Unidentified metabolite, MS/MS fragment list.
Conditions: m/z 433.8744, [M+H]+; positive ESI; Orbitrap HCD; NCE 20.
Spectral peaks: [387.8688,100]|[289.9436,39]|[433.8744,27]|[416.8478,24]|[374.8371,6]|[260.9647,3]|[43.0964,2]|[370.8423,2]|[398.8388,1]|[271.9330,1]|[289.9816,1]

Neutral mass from [M+H]+: 433.8744 - 1.0073 = 432.8671 Da.
Elemental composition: C9H9I2NO3, -0.2 ppm, RDBE 5.
Identify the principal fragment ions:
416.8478 C9H7I2O3+, loss of ammonia (H3N)
387.8688 C8H8I2NO+, loss of formic acid (or H2O + CO) (CH2O2)
289.9436 C9H7IO3+, loss of H3IN
Annotation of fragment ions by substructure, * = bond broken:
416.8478 *C(Cc1cc(I)c(O)c(I)c1)C(=O)O
387.8688 *C(N)Cc1cc(I)c(O)c(I)c1
Everything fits 3,5-Diiodo-L-tyrosine, C9H9I2NO3, SMILES NC(Cc1cc(I)c(O)c(I)c1)C(=O)O.
Identify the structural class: Organic acids and derivatives > Carboxylic acids and derivatives
Typical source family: Hominidae
